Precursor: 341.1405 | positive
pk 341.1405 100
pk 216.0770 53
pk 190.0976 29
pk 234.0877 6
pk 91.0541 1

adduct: [M+H]+
neutral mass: 340.1336
candidate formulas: C10H18F6N4O2 (-0.5 ppm), C18H17FN4O2 (-1.0 ppm), C11H22F2N6S2 (+4.9 ppm); 31 CHNOPSFCl formulas within 5 ppm
formula: C18H17FN4O2
precursor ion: C18H18FN4O2+
fragments: 216.0770 C11H10N3O2+, 190.0976 C10H12N3O+
groups: urea, benzene ring, pyridine, pyrimidine, aryl fluoride
smiles: Cc1ccn2c(=O)c(NC(=O)Nc3ccc(C)c(F)c3)c(C)nc2c1
instrument: Orbitrap ID-X
collision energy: NCE 20
